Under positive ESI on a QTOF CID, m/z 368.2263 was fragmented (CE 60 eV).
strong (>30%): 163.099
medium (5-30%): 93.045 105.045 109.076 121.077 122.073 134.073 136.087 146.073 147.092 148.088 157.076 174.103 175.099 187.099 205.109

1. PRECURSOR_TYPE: [M+H]+
2. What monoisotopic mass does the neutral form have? 367.2184
3. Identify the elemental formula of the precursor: C18H28F2N5O+
4. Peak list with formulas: 205.109 C10H13N4O+, 157.076 C10H9N2+, 105.045 C6H5N2+
5. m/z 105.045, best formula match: C6H5N2+
6. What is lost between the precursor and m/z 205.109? C8H15F2N
7. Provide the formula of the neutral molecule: C18H27F2N5O
8. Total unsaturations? 7
9. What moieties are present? amide; secondary amine; aniline nitrogen; pyrrolidine; pyrimidine
10. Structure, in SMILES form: O=C(NC)c1nc(C)c(C)c(N2CCC(NC(C)C3CC(F)(F)C3)C2)n1
